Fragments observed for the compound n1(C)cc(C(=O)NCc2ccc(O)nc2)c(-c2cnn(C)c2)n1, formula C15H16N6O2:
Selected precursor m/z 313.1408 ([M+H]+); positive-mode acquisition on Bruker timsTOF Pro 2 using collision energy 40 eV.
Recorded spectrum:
189.0777:100 108.0450:54 148.0511:10 80.0501:8 206.1047:5 162.0673:4 175.0612:3 174.0541:2
